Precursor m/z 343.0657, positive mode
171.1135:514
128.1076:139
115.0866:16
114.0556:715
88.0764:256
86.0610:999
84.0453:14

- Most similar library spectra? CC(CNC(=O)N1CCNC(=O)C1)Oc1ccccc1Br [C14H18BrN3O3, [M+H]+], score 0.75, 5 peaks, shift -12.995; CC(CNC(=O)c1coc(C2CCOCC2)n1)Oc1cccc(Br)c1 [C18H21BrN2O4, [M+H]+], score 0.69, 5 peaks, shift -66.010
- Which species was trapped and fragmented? [M+H]+
- Which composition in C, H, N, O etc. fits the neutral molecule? C14H19BrN2O3
- Product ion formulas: 171.1135 C8H15N2O2+; 114.0556 C5H8NO2+; 86.0610 C4H8NO+
- Structural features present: urea, benzene ring, aryl bromide
- Output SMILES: CC(CNC(=O)N1CCCCO1)Oc1ccccc1Br
- Which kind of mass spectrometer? Bruker timsTOF Pro 2
- Which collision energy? 40 eV
- Collision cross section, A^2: 166.3
